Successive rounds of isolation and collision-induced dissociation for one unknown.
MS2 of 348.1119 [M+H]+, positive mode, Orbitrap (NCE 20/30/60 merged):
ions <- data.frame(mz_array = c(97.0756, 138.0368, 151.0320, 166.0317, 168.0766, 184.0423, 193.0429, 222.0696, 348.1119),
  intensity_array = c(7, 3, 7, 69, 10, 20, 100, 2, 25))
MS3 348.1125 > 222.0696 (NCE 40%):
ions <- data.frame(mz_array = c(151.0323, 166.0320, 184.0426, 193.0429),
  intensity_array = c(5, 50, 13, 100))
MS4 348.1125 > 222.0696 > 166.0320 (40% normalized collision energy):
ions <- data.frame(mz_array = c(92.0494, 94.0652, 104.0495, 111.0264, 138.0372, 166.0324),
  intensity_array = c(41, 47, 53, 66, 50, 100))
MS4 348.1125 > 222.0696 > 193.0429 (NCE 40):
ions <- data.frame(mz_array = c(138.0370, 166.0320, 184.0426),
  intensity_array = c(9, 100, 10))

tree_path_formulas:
C15H18N5O3S+ -(C5H6N2O2)-> C10H12N3OS+ -(C2H4N2)-> C8H8NOS+
C15H18N5O3S+ -(C5H6N2O2)-> C10H12N3OS+ -(CH3N)-> C9H9N2OS+
Proposed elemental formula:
C15H17N5O3S
2D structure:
Cc1sc2nc(CN3CCN4C(=O)NC(=O)C4C3)[nH]c(=O)c2c1C
